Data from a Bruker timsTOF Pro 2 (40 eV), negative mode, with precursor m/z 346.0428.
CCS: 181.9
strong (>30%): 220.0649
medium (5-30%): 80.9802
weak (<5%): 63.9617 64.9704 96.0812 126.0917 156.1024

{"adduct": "[M-H]-", "formula": "C13H17NO6S2", "name": "5-{1,9-dioxa-4-azaspiro[5.5]undecane-4-sulfonyl}thiophene-3-carboxylic acid", "smiles": "O=C(O)c1csc(S(=O)(=O)N2CCOC3(CCOCC3)C2)c1"}
